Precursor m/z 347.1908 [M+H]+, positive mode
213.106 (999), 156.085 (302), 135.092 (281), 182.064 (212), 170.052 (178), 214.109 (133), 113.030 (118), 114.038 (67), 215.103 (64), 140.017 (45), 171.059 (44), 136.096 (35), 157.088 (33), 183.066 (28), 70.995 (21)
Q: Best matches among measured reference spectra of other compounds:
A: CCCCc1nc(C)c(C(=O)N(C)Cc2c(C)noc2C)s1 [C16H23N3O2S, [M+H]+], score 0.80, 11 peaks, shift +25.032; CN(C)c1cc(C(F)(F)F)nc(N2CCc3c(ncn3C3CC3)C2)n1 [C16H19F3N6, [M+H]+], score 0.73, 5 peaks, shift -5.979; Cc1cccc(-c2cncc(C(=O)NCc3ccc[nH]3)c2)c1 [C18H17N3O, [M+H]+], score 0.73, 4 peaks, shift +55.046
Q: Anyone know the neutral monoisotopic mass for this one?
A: 346.1827
Q: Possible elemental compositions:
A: C18H26N4OS (+2.3 ppm), C15H24F6N2 (-2.4 ppm), C17H31ClN2OS (-3.0 ppm), C20H24F2N2O (-6.2 ppm), C17H25F3N2O2 (-9.5 ppm); 38 CHNOPSFCl formulas within 10 ppm
Q: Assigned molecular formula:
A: C18H26N4OS
Q: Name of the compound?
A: N,4-dimethyl-N-(1-methyl-4,5,6,7-tetrahydro-1H-indazol-4-yl)-2-(2-methylpropyl)-1,3-thiazole-5-carboxamide
Q: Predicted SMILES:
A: Cc1nc(CC(C)C)sc1C(=O)N(C)C1CCCc2c1cnn2C
Q: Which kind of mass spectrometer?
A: Bruker timsTOF Pro 2
Q: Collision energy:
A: 40 eV
Q: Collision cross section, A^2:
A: 188.9
